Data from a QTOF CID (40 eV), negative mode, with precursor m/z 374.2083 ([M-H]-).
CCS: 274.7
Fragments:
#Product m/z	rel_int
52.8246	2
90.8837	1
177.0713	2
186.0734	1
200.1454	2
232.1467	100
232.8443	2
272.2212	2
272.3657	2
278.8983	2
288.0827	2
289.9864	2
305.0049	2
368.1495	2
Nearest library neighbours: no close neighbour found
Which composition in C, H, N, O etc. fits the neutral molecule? C20H29N3O4
What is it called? 3,3-dimethyl-2-({3-[2-(4-methylpiperazin-1-yl)-2-oxoethyl]phenyl}carbamoyl)butanoic acid
SMILES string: C(=O)(Nc1cccc(CC(=O)N2CCN(C)CC2)c1)C(C(=O)O)C(C)(C)C
